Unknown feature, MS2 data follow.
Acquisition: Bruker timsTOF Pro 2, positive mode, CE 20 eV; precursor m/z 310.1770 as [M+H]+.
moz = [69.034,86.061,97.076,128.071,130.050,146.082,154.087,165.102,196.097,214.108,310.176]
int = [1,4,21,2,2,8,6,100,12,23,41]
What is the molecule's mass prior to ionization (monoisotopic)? 309.1689
Which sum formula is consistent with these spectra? C15H23N3O4
Putative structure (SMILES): C1COCC(CC(=O)O)N1C(=O)CC(C)n1nc(C)cc1C
What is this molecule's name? 2-{4-[3-(3,5-dimethyl-1H-pyrazol-1-yl)butanoyl]morpholin-3-yl}acetic acid
